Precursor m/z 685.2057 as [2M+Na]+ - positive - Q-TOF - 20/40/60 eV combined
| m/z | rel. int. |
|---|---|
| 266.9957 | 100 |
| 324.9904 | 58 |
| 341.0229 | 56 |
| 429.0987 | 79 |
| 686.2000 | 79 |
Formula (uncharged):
C17H18ClN3O2
Annotated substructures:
amide; benzene ring; imidazole; aryl chloride
Structure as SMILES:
O=C(c1cnc2n1CCOC2)N1CCCCc2cc(Cl)ccc21
Identify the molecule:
7-chloro-1-{5H,6H,8H-imidazo[2,1-c][1,4]oxazine-3-carbonyl}-2,3,4,5-tetrahydro-1H-1-benzazepine
